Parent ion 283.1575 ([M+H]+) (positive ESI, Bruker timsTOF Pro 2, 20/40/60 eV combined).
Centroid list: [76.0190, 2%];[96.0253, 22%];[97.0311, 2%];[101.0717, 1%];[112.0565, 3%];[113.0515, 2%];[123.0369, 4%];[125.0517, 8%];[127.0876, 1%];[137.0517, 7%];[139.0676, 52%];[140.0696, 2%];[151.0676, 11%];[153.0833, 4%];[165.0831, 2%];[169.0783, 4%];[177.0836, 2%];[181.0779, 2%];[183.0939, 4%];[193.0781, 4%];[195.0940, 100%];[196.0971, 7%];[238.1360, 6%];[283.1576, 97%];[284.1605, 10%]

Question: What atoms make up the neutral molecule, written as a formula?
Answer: C13H19FN4O2
Question: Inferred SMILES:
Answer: c1(N2CCOC(CN(C)CC(N)=O)C2)ccc(F)cn1
